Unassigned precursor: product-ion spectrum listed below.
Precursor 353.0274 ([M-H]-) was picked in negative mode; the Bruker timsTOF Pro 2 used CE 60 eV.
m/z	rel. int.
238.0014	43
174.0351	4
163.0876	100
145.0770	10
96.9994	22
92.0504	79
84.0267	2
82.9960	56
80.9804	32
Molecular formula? C14H14N2O5S2. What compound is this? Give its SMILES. NC(=O)CCN(c1ccccc1)S(=O)(=O)c1cc(C(=O)O)cs1.
